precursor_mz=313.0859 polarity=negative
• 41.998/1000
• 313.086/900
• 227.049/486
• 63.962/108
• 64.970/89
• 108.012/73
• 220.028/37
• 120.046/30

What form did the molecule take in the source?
[M-H]-
Write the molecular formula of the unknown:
C13H18N2O5S
What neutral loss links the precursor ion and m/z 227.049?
C4H6O2
Connectivity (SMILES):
CC(CNC(=O)c1cccc(S(=O)(=O)N(C)C)c1)C(=O)O
Which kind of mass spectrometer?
Orbitrap ID-X, MSn scans merged into one pseudo-MS2
Energy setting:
stepped or merged NCE 20/30/40/60
